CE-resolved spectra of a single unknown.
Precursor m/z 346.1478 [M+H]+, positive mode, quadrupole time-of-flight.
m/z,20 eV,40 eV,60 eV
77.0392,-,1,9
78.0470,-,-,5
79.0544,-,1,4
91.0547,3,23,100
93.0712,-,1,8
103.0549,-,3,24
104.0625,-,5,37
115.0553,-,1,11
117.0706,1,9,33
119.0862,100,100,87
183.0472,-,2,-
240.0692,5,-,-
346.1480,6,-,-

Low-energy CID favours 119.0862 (C9H11+), whereas high-energy CID favours 91.0547 (C7H7+).
MolecularFormula: C19H23NO3S
Suggested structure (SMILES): CCc1ccc(CNC(=O)Cc2cccc(S(=O)(=O)CC)c2)cc1
